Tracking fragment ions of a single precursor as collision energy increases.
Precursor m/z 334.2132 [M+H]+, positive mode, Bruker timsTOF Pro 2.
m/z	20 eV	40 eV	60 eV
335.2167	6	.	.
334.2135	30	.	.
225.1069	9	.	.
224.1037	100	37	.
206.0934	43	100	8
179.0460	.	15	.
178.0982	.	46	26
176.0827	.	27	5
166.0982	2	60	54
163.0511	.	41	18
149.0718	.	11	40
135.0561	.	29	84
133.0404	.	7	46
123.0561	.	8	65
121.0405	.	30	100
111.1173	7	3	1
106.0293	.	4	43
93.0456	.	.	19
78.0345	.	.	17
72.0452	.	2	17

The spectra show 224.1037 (C10H14N3O3+) as the strongest signal at low energy, with 121.0405 (C6H5N2O+) taking its place at high energy.
- Base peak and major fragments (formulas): 224.1037 C10H14N3O3+; 206.0934 C10H12N3O2+; 179.0460 C8H7N2O3+; 178.0982 C9H12N3O+; 176.0827 C9H10N3O+; 166.0982 C8H12N3O+; 163.0511 C8H7N2O2+; 149.0718 C8H9N2O+
- What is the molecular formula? C18H27N3O3
- Deduced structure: CCC1CCCCC1OCC(=O)Nc1ccc(C(=O)N(C)C)cn1
